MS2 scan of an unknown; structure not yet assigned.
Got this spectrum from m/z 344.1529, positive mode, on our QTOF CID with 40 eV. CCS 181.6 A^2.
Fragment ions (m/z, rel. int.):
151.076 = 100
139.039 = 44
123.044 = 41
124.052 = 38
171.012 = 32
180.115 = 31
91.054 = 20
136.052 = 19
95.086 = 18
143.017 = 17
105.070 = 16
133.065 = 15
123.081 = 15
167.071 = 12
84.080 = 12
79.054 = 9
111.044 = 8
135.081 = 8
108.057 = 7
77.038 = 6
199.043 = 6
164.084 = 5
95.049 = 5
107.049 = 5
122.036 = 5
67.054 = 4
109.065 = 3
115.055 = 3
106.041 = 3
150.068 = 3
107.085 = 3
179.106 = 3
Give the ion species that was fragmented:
[M+H]+
Determine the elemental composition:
C16H25NO5S
Structure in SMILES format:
CCOc1cc(S(=O)(=O)NCC2CCCO2)c(OCC)cc1C
